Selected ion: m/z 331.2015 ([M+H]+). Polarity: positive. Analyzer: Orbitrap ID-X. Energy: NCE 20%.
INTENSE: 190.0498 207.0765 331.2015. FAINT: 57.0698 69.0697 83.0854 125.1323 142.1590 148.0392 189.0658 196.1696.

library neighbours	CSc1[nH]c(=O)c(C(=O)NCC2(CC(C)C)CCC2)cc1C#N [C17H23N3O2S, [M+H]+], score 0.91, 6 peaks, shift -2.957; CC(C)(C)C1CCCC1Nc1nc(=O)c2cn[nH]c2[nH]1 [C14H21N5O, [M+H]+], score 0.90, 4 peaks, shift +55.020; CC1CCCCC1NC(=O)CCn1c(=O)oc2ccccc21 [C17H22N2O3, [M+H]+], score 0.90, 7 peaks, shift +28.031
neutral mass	330.1943
candidate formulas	C19H26N2O3 (-0.4 ppm), C10H28FN6O3P (-0.7 ppm), C19H29ClF2 (+5.0 ppm); 15 CHNOPSFCl formulas within 5 ppm
formula	C19H26N2O3
fragments	207.0765 C10H11N2O3+, 190.0498 C10H8NO3+, 148.0392 C8H6NO2+
class	Benzoxazoles / Benzoxazolones
smiles	N(C(=O)CCn1c(=O)oc2ccccc21)C1CC(C)CC(C)(C)C1
name	3-(2-oxo-1,3-benzoxazol-3(2H)-yl)-N-(3,3,5-trimethylcyclohexyl)propanamide
